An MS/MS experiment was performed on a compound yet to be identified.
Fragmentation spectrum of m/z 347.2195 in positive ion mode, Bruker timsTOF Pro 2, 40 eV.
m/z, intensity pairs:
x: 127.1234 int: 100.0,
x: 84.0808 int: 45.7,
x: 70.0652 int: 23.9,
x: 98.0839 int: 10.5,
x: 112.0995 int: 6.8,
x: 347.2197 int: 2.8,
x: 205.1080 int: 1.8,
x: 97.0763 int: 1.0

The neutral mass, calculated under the [M+H]+ assumption, is 347.2195 - 1.0073 = 346.2122 Da.
Formula: C17H26N6O2, +1.4 ppm, RDBE 8 (one of 28 candidates at 10 ppm).
Here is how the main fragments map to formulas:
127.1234 C7H15N2+, loss of C10H12N4O2
112.0995 C6H12N2+, loss of C11H15N4O2
98.0839 C5H10N2+, loss of C12H17N4O2
84.0808 C5H10N+, loss of C12H17N5O2
70.0652 C4H8N+, loss of C13H19N5O2
It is 5-{4-[2-(4-ethylpiperazin-1-yl)acetyl]piperazin-1-yl}-2-methyl-1,3-oxazole-4-carbonitrile, C17H26N6O2; SMILES string CCN1CCN(CC(=O)N2CCN(c3oc(C)nc3C#N)CC2)CC1.
